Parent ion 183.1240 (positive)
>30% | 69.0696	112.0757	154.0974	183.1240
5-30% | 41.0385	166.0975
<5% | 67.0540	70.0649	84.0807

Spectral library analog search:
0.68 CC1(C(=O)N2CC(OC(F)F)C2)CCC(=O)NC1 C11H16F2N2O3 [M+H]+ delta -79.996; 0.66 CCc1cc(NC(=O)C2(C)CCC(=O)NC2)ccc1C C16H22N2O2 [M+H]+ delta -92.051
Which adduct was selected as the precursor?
[M+H]+
Possible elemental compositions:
C8H14N4O (-0.2 ppm)
Anyone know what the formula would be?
C8H14N4O
Assign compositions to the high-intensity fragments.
166.0975 C8H12N3O+; 154.0974 C7H12N3O+; 84.0807 C5H10N+; 69.0696 C5H9+; 41.0385 C3H5+
Structure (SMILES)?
c1(CN)nnc(N2CCCCC2)o1
Instrument:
Orbitrap ID-X
Which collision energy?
stepped or merged NCE 20/30/60
